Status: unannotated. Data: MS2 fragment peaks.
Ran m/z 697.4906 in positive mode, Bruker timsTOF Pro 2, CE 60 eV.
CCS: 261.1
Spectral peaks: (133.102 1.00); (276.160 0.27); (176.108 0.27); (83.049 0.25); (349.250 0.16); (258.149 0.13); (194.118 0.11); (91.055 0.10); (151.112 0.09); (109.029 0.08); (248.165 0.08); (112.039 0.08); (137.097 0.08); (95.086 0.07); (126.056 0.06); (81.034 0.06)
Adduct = [2M+H]+
Neutral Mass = 348.2413
Precursor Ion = C40H65N4O6+
Fragments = 349.250 C20H33N2O3+; 276.160 C16H22NO3+; 176.108 C11H14NO+; 133.102 C10H13+; 83.049 C5H7O+
Formula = C20H32N2O3
Rdbe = 6
Groups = amide, tertiary amine, furan
Smiles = CCN(CC)Cc1ccc(C(=O)NCC2CCC3(CCCCC3)O2)o1
